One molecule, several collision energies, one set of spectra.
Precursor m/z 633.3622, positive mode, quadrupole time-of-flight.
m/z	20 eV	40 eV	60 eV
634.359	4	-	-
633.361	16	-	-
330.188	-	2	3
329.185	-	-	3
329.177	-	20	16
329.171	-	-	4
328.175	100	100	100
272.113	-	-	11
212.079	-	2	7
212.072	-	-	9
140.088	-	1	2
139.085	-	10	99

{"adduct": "[2M+Na]+", "formula": "C15H23N5O2", "smiles": "N(C)C(=O)CCN(C)C(=O)Nc1cc(C#N)cn1C(C)(C)C"}
